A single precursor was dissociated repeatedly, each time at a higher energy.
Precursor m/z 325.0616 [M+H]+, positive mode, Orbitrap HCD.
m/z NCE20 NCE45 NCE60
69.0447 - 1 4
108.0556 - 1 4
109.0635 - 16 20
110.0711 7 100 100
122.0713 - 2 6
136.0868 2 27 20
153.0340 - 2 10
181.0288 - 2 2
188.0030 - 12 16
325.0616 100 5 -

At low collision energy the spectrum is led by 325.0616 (C14H15Cl2N4O+); at high energy, 110.0711 (C5H8N3+) takes over.
Q: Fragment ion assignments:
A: 188.0030 C8H8Cl2N+; 136.0868 C7H10N3+; 110.0711 C5H8N3+; 109.0635 C5H7N3+
Q: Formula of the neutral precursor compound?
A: C14H14Cl2N4O
Q: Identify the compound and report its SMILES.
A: CC(C(=O)Nc1cc(Cl)ccc1Cl)N1CCn2ccnc21
